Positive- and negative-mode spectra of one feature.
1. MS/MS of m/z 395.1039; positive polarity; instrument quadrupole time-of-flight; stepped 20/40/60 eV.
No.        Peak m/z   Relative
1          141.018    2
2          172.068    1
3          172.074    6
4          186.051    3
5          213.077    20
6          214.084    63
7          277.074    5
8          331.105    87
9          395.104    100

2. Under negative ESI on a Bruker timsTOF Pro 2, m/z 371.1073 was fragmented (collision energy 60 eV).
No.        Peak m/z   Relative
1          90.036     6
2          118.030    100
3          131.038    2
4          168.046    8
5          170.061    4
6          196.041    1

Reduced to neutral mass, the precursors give 372.1147 from 395.1039 as [M+Na]+; 372.1146 from 371.1073 as [M-H]-.
1. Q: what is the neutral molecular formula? C19H20N2O4S
2. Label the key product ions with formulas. from the [M-H]- precursor, 170.061 C11H8NO-; 168.046 C11H6NO-; 118.030 C7H4NO-; 90.036 C6H4N-
3. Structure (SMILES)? CS(=O)C1(CNC(=O)c2ccc(COc3ccccc3C#N)o2)CCC1
4. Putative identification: 5-[(2-cyanophenoxy)methyl]-N-[(1-methanesulfinylcyclobutyl)methyl]furan-2-carboxamide
